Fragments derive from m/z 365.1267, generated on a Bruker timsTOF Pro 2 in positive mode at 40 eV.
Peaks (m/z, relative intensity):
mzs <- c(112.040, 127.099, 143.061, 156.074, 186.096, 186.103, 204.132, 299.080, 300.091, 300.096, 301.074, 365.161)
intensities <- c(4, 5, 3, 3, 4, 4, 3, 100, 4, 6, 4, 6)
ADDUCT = [M+Na]+
NEUTRAL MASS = 342.1380
PRECURSOR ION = C19H19FN2NaO3+
FORMULA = C19H19FN2O3
GROUPS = amide, imide, benzene ring, aryl fluoride
SMILES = CN(Cc1cccc(F)c1)C(=O)CN1C(=O)C2C3C=CC(C3)C2C1=O
